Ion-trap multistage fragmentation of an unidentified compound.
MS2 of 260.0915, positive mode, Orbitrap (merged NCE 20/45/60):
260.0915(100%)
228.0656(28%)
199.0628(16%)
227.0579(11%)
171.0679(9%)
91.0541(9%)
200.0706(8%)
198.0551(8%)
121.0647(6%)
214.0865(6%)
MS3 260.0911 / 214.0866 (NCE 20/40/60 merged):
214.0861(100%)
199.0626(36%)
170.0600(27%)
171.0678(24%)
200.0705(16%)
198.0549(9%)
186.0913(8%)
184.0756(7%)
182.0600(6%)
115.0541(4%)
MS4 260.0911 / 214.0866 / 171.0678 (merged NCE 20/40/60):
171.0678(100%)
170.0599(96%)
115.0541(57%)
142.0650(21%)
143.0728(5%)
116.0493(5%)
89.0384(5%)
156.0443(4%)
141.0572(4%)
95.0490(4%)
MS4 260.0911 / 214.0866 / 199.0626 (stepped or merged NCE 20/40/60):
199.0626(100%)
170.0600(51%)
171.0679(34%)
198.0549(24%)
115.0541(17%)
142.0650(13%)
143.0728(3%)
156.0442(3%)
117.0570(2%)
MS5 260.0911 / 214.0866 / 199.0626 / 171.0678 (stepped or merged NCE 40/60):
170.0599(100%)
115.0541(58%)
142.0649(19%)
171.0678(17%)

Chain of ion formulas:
C14H14NO4+, minus CH2O2 gives C13H12NO2+, minus C2H3O gives C11H9NO+
C14H14NO4+, minus CH2O2 gives C13H12NO2+, minus CH3 gives C12H9NO2+, minus CO gives C11H9NO+
Adduct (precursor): [M+H]+. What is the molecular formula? C14H13NO4. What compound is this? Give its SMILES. COc1ccc(C)cc1-n1cc(C(=O)O)ccc1=O. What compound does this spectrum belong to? 1-(2-methoxy-5-methylphenyl)-6-oxo-1,6-dihydropyridine-3-carboxylic acid.
